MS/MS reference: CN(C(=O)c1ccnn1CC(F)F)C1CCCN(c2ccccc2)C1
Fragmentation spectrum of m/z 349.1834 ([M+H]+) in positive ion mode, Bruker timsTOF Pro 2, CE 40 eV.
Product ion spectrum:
(77.039 m/z, 3) (104.050 m/z, 10) (106.066 m/z, 4) (118.066 m/z, 6)(C8H8N+)
(130.066 m/z, 5)(C9H8N+) (132.081 m/z, 27)(C9H10N+) (158.097 m/z, 21)(C11H12N+) (160.113 m/z, 100)(C11H14N+)
Ion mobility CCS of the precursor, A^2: 182.6
